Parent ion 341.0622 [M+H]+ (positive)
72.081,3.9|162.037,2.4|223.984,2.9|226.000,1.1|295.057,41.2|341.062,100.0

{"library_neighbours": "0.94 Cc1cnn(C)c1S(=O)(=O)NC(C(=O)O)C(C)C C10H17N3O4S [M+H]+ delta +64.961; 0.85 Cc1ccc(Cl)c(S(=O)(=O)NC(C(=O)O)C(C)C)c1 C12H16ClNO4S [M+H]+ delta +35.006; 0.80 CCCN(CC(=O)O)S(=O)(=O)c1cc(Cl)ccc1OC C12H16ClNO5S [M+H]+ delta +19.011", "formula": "C14H16N2O4S2", "precursor_ion": "C14H17N2O4S2+", "fragments": "295.057 C13H15N2O2S2+; 72.081 C4H10N+", "diagnostic_ions": "72.081 = valine immonium", "groups": "carboxylic acid, sulfonamide, benzene ring, thiazole", "smiles": "CC(C)C(NS(=O)(=O)c1cnc(-c2ccccc2)s1)C(=O)O", "instrument": "Orbitrap ID-X", "collision_energy": "20% (normalized)"}
